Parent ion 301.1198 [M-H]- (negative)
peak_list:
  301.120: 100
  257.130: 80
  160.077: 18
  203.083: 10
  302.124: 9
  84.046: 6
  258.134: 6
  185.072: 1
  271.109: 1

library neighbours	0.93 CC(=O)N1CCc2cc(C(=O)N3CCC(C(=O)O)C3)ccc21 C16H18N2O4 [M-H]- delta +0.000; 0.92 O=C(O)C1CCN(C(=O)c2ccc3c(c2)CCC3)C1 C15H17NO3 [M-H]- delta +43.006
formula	C16H18N2O4
fragments	257.130 C15H17N2O2-; 203.083 C11H11N2O2-; 160.077 C10H10NO-; 84.046 C4H6NO-
groups	carboxylic acid; amide; lactam; benzene ring; pyrrolidine
smiles	c1cc(C(=O)N2CCC(C(=O)O)C2)cc(N2CCCC2=O)c1
instrument	Bruker timsTOF Pro 2
collision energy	20/40/60 eV combined
ccs	173.7
